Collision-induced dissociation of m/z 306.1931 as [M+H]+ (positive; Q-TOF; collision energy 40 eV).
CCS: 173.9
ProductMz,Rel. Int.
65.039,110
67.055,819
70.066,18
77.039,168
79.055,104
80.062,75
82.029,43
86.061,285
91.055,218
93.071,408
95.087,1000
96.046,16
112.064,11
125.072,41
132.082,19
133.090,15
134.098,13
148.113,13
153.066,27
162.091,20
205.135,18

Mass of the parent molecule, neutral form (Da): 305.1852. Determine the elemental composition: C15H23N5O2. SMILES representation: CN(C)C(=O)Cn1cc(C(=O)N(C)C(C2CC2)C2CC2)nn1. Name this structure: N-(dicyclopropylmethyl)-1-[(dimethylcarbamoyl)methyl]-N-methyl-1H-1,2,3-triazole-4-carboxamide.
